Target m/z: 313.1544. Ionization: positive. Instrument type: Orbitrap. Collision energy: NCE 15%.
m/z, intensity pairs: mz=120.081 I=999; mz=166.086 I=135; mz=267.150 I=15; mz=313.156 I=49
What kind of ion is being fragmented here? [M+H]+
Based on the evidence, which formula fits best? C18H20N2O3
Superclass/class: Amino acids, peptides, and analogues
Groups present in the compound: carboxylic acid; amide; primary amine; benzene ring
Propose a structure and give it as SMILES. NC(Cc1ccccc1)C(=O)NC(Cc1ccccc1)C(=O)O
Best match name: H-phe-phe-oh
